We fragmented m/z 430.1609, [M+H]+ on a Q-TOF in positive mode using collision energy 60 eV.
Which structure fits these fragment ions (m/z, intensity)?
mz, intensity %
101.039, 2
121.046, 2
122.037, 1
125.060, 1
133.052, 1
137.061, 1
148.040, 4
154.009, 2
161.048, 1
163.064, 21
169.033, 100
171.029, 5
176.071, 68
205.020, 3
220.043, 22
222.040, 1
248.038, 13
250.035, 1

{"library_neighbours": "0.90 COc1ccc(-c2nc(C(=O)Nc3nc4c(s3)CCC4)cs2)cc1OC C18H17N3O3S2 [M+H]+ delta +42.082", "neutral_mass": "429.1522", "formula": "C22H24FN3O3S", "smiles": "O=C(NCC(c1cccc(F)c1)N(C)C)c1csc(-c2ccc(OC)c(OC)c2)n1"}
